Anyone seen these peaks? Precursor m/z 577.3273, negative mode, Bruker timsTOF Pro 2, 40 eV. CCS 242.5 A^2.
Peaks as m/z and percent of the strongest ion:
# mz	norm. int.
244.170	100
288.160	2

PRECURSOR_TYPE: [2M-H]-
Which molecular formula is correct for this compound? C17H23NO3
Elucidated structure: C1CCC2(O)CCN(C(C(=O)O)c3ccccc3)CC2C1
Can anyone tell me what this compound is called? rac-2-[(4aR,8aR)-4a-hydroxy-decahydroisoquinolin-2-yl]-2-phenylacetic acid
